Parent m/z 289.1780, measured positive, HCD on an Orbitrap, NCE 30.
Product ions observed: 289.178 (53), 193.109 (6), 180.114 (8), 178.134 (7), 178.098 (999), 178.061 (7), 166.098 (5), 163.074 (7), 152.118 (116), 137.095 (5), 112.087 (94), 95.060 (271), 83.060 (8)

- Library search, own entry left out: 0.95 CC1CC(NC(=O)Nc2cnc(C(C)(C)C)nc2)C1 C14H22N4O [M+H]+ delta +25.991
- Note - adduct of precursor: [M+H]+
- Top-ranked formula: C14H20N6O
- Main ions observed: 178.098 C9H12N3O+, 152.118 C8H14N3+, 112.087 C5H10N3+, 95.060 C5H7N2+
- What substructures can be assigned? urea, pyrazole, pyrimidine
- Write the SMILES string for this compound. C(=O)(NCc1cnn(C)c1)Nc1cnc(C(C)(C)C)nc1
